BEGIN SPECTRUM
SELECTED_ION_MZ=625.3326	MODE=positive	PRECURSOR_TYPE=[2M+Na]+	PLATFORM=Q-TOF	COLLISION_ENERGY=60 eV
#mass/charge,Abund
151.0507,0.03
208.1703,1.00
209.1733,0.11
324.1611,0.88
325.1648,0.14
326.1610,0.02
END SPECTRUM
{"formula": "C15H27NO3S", "smiles": "CCS(=O)(=O)CC(C)N(C)C(=O)CC1CC2CCC1C2"}
